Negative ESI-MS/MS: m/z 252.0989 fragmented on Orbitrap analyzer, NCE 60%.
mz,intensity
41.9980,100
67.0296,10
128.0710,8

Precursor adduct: [M-H]-. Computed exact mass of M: 253.1063. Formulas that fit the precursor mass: C11H15N3O4 (-0.3 ppm), C9H17F2N3OS (+0.5 ppm), C11H21ClFNS (-2.2 ppm); 5 CHNOPSFCl formulas within 5 ppm. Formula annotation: C11H15N3O4. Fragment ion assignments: 67.0296 C3H3N2-, 41.9980 CNO-. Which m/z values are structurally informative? 41.9980 = cyanate. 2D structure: O=C(O)Cn1cc(NC(=O)C2CCCCO2)cn1.
